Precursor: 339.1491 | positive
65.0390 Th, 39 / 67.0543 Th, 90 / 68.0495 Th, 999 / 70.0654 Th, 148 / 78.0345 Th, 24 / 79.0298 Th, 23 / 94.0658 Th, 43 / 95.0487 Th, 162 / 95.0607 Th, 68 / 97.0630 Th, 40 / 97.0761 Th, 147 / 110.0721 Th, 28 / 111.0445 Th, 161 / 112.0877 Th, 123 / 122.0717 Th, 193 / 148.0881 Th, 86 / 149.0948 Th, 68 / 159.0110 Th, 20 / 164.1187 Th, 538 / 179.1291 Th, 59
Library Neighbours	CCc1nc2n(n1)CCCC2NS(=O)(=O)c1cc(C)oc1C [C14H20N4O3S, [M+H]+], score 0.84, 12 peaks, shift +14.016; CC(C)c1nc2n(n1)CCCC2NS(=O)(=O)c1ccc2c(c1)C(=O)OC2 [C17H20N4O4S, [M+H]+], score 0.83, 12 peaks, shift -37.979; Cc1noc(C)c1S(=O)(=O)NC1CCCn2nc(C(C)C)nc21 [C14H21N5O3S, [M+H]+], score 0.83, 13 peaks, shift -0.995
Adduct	[M+H]+
Neutral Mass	338.1413
Formula	C15H22N4O3S
Precursor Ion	C15H23N4O3S+
Smiles	Cc1cc(S(=O)(=O)NC2CCCn3nc(C(C)C)nc32)c(C)o1
Instrument	Bruker timsTOF Pro 2
Collision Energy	60 eV
Ccs	180.3
